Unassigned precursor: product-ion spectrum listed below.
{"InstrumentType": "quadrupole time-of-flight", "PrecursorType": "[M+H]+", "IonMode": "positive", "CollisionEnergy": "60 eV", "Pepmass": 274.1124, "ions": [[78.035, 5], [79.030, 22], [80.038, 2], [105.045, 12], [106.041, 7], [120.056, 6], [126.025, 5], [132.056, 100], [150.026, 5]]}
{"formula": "C13H15N5S", "smiles": "c1nc2cnccn2c1CNc1ncc(CCC)s1"}
